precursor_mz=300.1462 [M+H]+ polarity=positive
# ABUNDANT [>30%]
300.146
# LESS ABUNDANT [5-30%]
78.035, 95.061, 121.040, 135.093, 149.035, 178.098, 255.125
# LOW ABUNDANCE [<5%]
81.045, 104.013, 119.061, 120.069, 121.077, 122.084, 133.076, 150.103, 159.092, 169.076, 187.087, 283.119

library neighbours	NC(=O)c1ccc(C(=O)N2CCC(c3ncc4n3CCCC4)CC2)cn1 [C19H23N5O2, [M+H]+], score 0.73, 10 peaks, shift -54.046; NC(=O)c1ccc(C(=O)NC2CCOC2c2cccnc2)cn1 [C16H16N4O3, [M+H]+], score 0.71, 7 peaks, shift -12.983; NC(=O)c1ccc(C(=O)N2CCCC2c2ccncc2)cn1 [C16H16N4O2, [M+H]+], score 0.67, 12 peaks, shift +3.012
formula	C15H17N5O2
groups	amide, pyridine, piperidine, imidazole
smiles	NC(=O)c1ccc(C(=O)N2CCCC(c3ncc[nH]3)C2)cn1
instrument	Bruker timsTOF Pro 2
collision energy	20/40/60 eV combined
ccs	173.0
